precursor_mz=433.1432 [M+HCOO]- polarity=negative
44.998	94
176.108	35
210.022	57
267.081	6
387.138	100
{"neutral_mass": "388.1457", "formula": "C20H24N2O4S", "fragments": "387.138 C20H23N2O4S-; 267.081 C12H15N2O3S-; 210.022 C9H8NO3S-; 176.108 C11H14NO-", "neutral_losses": "CH2O2 (formic acid from the adduct) to 387.138", "smiles": "CC1CN(C(=O)NCc2ccc(S(C)(=O)=O)cc2)CC(c2ccccc2)O1", "instrument": "Orbitrap ID-X", "collision_energy": "20% (normalized)"}
